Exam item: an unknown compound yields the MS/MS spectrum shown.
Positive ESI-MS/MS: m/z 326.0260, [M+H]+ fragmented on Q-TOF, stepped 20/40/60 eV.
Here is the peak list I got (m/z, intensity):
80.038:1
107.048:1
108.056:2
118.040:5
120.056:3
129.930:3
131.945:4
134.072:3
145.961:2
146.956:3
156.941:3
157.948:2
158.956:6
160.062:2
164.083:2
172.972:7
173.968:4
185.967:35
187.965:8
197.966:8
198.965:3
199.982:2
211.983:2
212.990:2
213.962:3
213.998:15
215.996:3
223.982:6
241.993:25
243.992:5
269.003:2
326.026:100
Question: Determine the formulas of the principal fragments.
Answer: 241.993 C8H9BrN3O+, 213.998 C7H9BrN3+, 185.967 C5H5BrN3+
Question: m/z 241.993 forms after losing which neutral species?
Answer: C3H4N2O
Question: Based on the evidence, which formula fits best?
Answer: C11H12BrN5O2
Question: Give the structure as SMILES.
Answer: Cc1nc(C2CN(c3ncncc3Br)CCO2)no1
